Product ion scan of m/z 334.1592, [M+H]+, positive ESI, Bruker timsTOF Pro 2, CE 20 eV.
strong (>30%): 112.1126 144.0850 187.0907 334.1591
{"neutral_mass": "333.1511", "formula": "C17H23N3O2S", "fragments": "144.0850 C7H14NS+, 112.1126 C7H14N+", "smiles": "COc1ccc(Cc2nnc(SCC3CCCN(C)C3)o2)cc1"}
